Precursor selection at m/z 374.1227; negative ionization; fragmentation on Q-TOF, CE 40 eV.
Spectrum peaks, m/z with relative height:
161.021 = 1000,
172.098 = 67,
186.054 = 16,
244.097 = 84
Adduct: [M-H]-
Formula: C17H20F3NO5
Smiles: O=C(O)CCN(C(=O)COc1cccc(C(F)(F)F)c1)C1CCOCC1
